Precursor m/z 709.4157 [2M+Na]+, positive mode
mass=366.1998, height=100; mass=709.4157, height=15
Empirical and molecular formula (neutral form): C17H25N7O
Which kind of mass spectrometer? Bruker timsTOF Pro 2
Which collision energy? 20/40/60 eV combined
CCS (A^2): 283.9
